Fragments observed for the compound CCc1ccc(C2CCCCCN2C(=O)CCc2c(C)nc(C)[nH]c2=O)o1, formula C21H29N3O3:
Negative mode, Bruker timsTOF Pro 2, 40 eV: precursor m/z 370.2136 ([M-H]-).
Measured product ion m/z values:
large: 177.067 [C9H9N2O2-] / 192.140 [C12H18NO-] / 149.072 [C8H9N2O-]. medium: 162.044 [C8H6N2O2-] / 370.215 [C21H28N3O3-] / 136.113 [C9H14N-] / 136.064 [C7H8N2O-] / 97.066 [C6H9O-] / 135.056 [C7H7N2O-] / 194.093 [C9H12N3O2-] / 176.082 [C9H10N3O-]. small: 175.052 [C9H7N2O2-].
CCS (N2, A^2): 195.4
